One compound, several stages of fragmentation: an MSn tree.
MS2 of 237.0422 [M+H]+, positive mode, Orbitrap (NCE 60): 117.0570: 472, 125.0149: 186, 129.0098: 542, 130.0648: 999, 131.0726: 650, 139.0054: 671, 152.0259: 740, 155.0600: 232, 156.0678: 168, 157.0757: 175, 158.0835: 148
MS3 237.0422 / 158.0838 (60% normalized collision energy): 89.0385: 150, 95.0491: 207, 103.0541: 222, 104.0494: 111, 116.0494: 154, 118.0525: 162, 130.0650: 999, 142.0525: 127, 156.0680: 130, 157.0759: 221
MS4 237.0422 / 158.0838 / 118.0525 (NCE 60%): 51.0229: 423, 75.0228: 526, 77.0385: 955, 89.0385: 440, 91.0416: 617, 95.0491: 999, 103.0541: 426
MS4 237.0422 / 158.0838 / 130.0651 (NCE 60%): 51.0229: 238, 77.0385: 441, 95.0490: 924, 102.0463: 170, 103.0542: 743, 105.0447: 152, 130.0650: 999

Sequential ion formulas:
C11H10ClN2O2+, minus CClO2 gives C10H10N2+, minus C3H4 gives C7H6N2+
C11H10ClN2O2+, minus CClO2 gives C10H10N2+, minus CH2N gives C9H8N+
- Provide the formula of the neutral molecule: C11H9ClN2O2
- What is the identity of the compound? 1-(4-chlorophenyl)-5-methyl-1H-pyrazole-4-carboxylic acid
- Any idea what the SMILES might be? Cc1c(C(=O)O)cnn1-c1ccc(Cl)cc1
